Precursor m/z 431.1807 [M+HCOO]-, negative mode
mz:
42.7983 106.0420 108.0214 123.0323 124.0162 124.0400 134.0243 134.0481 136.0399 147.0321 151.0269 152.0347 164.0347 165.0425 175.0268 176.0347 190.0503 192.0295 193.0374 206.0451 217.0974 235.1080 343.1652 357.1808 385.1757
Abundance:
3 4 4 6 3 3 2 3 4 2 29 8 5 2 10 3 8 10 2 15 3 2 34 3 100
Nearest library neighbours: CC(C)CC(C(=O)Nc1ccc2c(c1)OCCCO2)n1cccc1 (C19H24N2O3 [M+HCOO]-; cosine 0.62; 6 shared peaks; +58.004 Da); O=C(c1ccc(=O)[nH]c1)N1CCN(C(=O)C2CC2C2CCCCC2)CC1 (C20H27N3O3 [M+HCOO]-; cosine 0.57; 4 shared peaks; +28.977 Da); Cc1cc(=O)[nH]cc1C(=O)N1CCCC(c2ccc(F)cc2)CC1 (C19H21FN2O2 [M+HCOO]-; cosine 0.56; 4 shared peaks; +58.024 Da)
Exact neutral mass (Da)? 386.1842
What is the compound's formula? C21H26N2O5
Which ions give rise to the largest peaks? 385.1757 C21H25N2O5-; 343.1652 C19H23N2O4-; 206.0451 C10H8NO4-; 192.0295 C9H6NO4-; 190.0503 C10H8NO3-; 175.0268 C9H5NO3-; 152.0347 C7H6NO3-; 151.0269 C7H5NO3-
Neutral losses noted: CH2O2 (formic acid from the adduct) to 385.1757
Classification: Benzoxazines / Benzoxazinones
Enter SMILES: C1Oc2c(cc(O)cc2C(O)CNC(C)(C)Cc2ccc(OC)cc2)NC1=O
Proposed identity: Olodaterol
MS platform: Orbitrap ID-X, MSn scans merged into one pseudo-MS2
Collision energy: stepped or merged NCE 15/20/40/60
